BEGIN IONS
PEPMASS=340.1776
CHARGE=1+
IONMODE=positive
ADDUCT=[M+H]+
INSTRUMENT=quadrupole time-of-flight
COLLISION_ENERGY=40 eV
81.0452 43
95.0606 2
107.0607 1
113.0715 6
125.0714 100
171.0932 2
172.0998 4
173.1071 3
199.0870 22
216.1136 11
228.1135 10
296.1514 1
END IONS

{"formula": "C18H21N5O2", "smiles": "O=C(NCc1cnn(CCO)c1)c1ccc(-n2nc(C)cc2C)cc1"}
